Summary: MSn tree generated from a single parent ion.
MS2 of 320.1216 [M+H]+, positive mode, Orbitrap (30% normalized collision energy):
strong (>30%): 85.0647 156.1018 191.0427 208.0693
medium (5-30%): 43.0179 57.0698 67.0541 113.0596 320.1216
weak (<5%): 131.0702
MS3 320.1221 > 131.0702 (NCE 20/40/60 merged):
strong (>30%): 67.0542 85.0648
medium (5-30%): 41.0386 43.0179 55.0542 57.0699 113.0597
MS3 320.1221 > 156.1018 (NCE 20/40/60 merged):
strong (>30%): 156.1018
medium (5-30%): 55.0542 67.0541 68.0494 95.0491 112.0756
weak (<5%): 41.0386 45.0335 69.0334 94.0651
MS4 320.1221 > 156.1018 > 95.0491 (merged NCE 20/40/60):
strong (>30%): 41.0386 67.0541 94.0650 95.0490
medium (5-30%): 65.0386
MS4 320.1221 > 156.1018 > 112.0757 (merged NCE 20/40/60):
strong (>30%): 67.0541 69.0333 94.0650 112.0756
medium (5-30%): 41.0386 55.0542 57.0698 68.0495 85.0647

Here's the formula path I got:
C13H17F3N3O3+ -(C5H3F3N2O)-> C8H14NO2+ -(C2H7NO)-> C6H7O+
C13H17F3N3O3+ -(C5H3F3N2O)-> C8H14NO2+ -(C2H4O)-> C6H10NO+
1. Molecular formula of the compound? C13H16F3N3O3
2. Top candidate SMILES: C(F)(F)(F)c1ccc(=O)n(CCNC(=O)C2CCOCC2)n1
